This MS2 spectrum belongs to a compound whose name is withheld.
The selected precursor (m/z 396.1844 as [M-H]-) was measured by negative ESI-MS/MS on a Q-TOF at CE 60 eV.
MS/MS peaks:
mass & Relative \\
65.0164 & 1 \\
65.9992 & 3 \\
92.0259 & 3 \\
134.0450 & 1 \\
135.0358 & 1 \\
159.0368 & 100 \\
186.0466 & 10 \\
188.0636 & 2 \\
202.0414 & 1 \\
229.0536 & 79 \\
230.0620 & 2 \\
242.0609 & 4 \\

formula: C21H24FN5O2
smiles: c1cc(-n2ncc3c(=O)n(C(C)C(=O)NC4CCCCCC4)cnc32)ccc1F
name: N-cycloheptyl-2-[1-(4-fluorophenyl)-4-oxo-1H,4H,5H-pyrazolo[3,4-d]pyrimidin-5-yl]propanamide
